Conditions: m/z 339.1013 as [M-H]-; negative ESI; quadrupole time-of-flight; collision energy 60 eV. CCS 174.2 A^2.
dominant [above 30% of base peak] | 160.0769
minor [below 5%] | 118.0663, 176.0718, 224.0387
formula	C15H20N2O5S
fragments	160.0769 C10H10NO-
smiles	CCCN(CC(=O)O)S(=O)(=O)c1ccc2c(c1)CCCC(=O)N2
